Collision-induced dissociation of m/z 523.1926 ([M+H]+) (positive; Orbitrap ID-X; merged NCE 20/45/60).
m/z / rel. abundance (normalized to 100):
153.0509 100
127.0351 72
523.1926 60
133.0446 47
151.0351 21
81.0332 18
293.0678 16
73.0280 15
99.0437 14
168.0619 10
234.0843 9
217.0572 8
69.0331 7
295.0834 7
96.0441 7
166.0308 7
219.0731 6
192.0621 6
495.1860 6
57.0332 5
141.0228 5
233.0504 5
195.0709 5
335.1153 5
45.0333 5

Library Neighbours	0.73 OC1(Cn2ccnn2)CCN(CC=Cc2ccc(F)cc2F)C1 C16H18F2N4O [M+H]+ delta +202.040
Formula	C23H28F2N6O4S
Fragments	153.0509 C9H7F2+; 133.0446 C9H6F+; 127.0351 C7H5F2+
Class	Triazolopyrimidines
Groups	alcohol, thioether, benzene ring, pyrimidine, aryl fluoride
Smiles	c1(F)cc(C2CC2Nc2nc(SCCC)nc3c2nnn3C2CC(OCCO)C(O)C2O)ccc1F
Name	Ticagrelor
